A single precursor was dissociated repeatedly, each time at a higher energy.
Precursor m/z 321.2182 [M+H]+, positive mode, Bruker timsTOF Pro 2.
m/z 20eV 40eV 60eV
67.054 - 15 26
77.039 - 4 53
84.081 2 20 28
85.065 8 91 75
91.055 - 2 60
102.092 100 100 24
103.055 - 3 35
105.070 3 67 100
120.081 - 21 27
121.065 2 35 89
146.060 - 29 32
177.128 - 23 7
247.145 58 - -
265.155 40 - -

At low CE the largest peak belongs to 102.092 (C5H12NO+); by high CE, 105.070 (C8H9+) is largest.
FORMULA	C18H28N2O3
SMILES	CC(C)(C)OCc1cccc(CNC(=O)NCC2CCCO2)c1
